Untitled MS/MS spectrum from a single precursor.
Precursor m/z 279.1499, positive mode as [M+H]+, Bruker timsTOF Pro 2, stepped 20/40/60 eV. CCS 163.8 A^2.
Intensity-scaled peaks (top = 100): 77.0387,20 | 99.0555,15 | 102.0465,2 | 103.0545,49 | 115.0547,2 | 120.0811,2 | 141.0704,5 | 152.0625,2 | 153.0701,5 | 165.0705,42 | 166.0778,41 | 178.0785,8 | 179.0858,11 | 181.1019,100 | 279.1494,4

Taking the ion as [M+H]+, the neutral mass is 279.1499 - 1.0073 = 278.1426 Da.
A 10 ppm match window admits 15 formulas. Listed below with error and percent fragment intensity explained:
C18H18N2O +2.6 ppm, 100%
C8H16F2N8O +4.0 ppm, 70%
C10H22N4O3S +4.9 ppm, 74%
C11H15FN8 +8.1 ppm, 95%
Preferred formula C18H18N2O -- +2.6 ppm, RDBE 11, strongest fragment support.
Going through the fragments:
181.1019 C14H13+, loss of C4H6N2O
179.0858 C14H11+, loss of C4H8N2O
178.0785 C14H10+, loss of C4H9N2O
103.0545 C8H7+, loss of C10H12N2O
99.0555 C4H7N2O+, loss of C14H12
77.0387 C6H5+, loss of C12H14N2O; phenyl
The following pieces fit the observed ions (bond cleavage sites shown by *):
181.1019 *C(Cc1ccccc1)c1ccccc1
179.0858 *C(Cc1ccccc1)c1ccccc1
99.0555 *NC(=O)NCC#C
The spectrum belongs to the C18H18N2O compound C#CCNC(=O)NC(Cc1ccccc1)c1ccccc1.
